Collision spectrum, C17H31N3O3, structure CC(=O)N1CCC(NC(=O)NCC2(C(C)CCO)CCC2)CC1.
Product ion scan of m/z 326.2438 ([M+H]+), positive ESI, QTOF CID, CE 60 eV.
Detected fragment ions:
67.0550, 8 [C5H7+]; 72.0449, 3 [C3H6NO+]; 77.0383, 3; 79.0546, 14 [C6H7+]; 81.0702, 27 [C6H9+]; 82.0657, 3 [C5H8N+]; 84.0812, 100 [C5H10N+]; 93.0699, 2 [C7H9+]; 95.0864, 6 [C7H11+]; 126.0922, 18 [C7H12NO+]; 127.0872, 5 [C6H11N2O+]
Collision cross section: 174.6
